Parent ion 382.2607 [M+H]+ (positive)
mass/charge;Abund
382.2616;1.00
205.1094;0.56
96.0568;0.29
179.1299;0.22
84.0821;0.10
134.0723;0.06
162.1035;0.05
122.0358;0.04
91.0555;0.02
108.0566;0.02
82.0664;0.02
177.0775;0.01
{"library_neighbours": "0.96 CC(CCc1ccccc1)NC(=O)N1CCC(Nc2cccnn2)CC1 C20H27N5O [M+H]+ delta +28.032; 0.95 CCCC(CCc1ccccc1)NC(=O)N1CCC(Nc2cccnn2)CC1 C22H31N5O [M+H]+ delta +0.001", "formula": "C22H31N5O", "fragments": "205.1094 C10H13N4O+, 179.1299 C9H15N4+, 134.0723 C7H8N3+, 96.0568 C4H6N3+, 84.0821 C5H10N+", "smiles": "CC(C)C(CNC(=O)N1CCC(Nc2cccnn2)CC1)Cc1ccccc1", "instrument": "Bruker timsTOF Pro 2", "collision_energy": "20/40/60 eV combined", "ccs": "190.8"}
